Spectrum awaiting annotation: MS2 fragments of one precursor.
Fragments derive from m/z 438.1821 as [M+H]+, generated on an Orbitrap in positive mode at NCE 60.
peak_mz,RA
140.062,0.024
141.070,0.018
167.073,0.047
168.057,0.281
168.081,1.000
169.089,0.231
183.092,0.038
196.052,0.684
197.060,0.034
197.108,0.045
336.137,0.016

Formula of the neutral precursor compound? C27H23N3O3. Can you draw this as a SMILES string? CN(Cc1cccc(-c2ccncc2)c1)C(=O)Oc1ccc(-c2ccc(C(N)=O)cc2)cc1.
